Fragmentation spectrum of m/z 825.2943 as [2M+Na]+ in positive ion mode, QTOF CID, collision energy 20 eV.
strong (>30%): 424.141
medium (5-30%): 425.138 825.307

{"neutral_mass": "401.1522", "formula": "C19H23N5O3S", "fragments": "424.141 C19H23N5NaO3S+"}
